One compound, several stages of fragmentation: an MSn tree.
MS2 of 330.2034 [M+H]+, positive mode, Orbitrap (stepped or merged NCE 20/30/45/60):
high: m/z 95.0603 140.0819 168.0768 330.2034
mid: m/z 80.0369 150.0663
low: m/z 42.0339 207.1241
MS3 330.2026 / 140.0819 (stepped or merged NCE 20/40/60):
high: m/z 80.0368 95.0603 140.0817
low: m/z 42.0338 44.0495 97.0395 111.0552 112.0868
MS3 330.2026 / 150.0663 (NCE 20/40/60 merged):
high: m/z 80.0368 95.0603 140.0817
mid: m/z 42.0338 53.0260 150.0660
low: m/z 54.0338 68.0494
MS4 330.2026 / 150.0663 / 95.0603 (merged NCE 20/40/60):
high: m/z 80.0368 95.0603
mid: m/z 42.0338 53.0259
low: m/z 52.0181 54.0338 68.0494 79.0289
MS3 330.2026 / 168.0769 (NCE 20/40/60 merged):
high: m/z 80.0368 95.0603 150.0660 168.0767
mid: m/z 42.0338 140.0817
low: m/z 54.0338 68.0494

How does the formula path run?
C16H24N7O+, minus C9H16N4 gives C7H8N3O+, minus C2HNO gives C5H7N2+
{"formula": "C16H23N7O", "smiles": "CN(C)c1cnc(C(=O)N2CCCC(c3nncn3CC)C2)cn1"}
